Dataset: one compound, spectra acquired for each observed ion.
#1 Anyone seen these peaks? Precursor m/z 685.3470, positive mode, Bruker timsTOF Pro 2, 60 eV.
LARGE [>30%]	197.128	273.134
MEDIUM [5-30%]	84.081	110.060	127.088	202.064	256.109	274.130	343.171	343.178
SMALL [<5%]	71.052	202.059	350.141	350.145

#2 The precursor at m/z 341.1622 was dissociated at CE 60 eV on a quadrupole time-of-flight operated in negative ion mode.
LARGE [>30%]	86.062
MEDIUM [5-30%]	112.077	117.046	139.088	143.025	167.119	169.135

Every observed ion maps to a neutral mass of 342.1699 from 685.3470 as [2M+H]+; 342.1695 from 341.1622 as [M-H]-.
formula: C18H22N4O3
fragments: from the [2M+H]+ precursor, 343.178 C18H23N4O3+; 273.134 C14H17N4O2+; 256.109 C14H14N3O2+; 197.128 C10H17N2O2+; 84.081 C5H10N+
smiles: CC(C)C(=O)NC1CCCN(C(=O)C(=O)Nc2cccc(C#N)c2)C1
